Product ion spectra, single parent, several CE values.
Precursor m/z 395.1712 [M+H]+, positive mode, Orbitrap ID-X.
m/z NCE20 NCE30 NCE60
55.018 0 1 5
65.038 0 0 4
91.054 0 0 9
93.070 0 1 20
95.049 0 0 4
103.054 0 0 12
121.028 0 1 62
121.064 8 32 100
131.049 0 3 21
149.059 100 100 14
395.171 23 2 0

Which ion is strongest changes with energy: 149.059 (C9H9O2+) at the low end, 121.064 (C8H9O+) at the high end.
Question: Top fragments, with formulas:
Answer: 149.059 C9H9O2+, 131.049 C9H7O+, 121.064 C8H9O+, 121.028 C7H5O2+, 103.054 C8H7+, 93.070 C7H9+
Question: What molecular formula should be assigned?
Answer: C21H22N4O4
Question: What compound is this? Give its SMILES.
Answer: CCOc1ccccc1C(=O)N1CCC(n2c(=O)[nH]c3ncccc3c2=O)CC1
